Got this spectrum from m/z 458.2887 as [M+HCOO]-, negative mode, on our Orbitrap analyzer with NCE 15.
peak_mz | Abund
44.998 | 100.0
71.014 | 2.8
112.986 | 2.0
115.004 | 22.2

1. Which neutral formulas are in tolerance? C24H38F3NO (-0.1 ppm), C22H35N7O (+0.5 ppm), C17H35F4N7 (+3.6 ppm); 13 CHNOPSFCl formulas within 5 ppm
2. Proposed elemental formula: C22H35N7O
3. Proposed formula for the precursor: C23H36N7O3-
4. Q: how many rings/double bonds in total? 9
5. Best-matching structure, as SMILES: CCCNc1cc(N2CCC(CCC(=O)NCc3c(C)nn(C)c3C)CC2)ncn1
